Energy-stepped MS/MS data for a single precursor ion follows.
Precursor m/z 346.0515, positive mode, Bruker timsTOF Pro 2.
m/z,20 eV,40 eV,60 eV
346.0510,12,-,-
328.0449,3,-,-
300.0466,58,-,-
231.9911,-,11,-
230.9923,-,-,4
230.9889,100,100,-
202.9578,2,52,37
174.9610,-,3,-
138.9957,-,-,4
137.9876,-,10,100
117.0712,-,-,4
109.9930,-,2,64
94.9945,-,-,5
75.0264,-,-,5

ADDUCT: [M+H]+
FRAGMENTS: 300.0466 C13H15ClNO3S+, 230.9889 C9H8ClO3S+, 202.9578 C7H4ClO3S+
FORMULA: C14H16ClNO5S
SMILES: CCS(=O)(=O)c1ccc(Cl)c(C(=O)N2CCCC2C(=O)O)c1
